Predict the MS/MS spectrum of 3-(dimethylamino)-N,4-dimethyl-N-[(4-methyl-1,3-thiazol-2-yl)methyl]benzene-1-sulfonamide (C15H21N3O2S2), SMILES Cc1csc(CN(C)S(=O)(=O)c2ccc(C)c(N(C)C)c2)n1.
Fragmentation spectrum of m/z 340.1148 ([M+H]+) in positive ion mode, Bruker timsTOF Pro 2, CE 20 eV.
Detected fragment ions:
112.022:100 340.116:78 309.073:68 245.111:18 227.085:12 311.070:8 114.018:5 201.061:4 134.097:3
Collision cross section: 181.3
